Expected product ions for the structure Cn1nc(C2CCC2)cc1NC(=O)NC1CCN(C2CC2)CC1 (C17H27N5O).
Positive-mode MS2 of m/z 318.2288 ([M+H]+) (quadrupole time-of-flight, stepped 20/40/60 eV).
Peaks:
-----
x=70.065 y=4
x=80.049 y=4
x=82.065 y=6
x=83.025 y=2
x=84.082 y=3
x=95.061 y=2
x=96.082 y=6
x=98.072 y=3
x=109.064 y=3
x=122.097 y=7
x=124.051 y=11
x=124.088 y=44
x=124.113 y=43
x=136.052 y=5
x=141.139 y=24
x=150.067 y=55
x=152.119 y=75
x=167.119 y=100
x=178.098 y=97
x=318.230 y=57
-----
CCS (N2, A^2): 185.7
